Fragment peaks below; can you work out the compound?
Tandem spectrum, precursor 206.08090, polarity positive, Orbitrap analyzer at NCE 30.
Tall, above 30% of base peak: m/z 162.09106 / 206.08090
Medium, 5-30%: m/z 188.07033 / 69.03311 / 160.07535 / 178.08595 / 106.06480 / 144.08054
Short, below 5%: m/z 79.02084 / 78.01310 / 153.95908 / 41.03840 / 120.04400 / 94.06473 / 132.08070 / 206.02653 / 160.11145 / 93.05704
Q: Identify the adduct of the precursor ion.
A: [M+H]+
Q: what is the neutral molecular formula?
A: C11H11NO3
Q: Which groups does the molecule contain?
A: carboxylic acid, lactam, benzene ring
Q: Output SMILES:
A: O=C(O)c1ccc(N2CCCC2=O)cc1
